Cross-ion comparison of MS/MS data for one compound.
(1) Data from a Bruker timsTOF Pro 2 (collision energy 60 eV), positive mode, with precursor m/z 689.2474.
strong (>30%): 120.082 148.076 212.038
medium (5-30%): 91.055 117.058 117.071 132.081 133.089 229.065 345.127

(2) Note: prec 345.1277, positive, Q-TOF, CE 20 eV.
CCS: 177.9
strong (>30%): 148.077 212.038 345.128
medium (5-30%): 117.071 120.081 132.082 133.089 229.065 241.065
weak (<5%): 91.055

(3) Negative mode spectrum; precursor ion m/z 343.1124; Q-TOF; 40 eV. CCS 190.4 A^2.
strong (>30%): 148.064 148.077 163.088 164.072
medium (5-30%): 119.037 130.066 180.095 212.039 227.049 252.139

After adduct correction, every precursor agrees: 344.1201 from 689.2474 as [2M+H]+, 344.1204 from 345.1277 as [M+H]+, 344.1197 from 343.1124 as [M-H]-.
Question: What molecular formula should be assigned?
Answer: C18H20N2O3S
Question: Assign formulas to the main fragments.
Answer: from the [M+H]+ precursor, 212.038 C9H10NO3S+; 148.077 C9H10NO+; 133.089 C9H11N+; 132.082 C9H10N+; 120.081 C8H10N+
Question: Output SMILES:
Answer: CN(C)C(=O)c1ccc(S(=O)(=O)NCC2Cc3ccccc32)cc1
Question: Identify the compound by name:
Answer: 4-[({bicyclo[4.2.0]octa-1,3,5-trien-7-yl}methyl)sulfamoyl]-N,N-dimethylbenzamide
